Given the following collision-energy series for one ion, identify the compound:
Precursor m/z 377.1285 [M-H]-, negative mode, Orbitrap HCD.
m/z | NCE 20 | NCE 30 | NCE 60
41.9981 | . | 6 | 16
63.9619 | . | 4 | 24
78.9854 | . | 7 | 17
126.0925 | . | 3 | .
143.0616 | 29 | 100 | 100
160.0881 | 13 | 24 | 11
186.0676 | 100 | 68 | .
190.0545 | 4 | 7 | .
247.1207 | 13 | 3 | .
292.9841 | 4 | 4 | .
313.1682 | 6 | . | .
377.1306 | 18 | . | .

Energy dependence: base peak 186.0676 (C10H8N3O-) at low CE -> 143.0616 (C9H7N2-) at high CE.
Fragment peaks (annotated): 247.1207 C12H15N4O2-; 186.0676 C10H8N3O-; 160.0881 C9H10N3-; 143.0616 C9H7N2-; 78.9854 CH3O2S-; 63.9619 O2S-; 41.9981 CNO-
Composition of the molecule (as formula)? C17H22N4O4S
Annotated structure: CC(NC(=O)N1CCOC2(CCS(=O)(=O)C2)C1)c1nc2ccccc2[nH]1
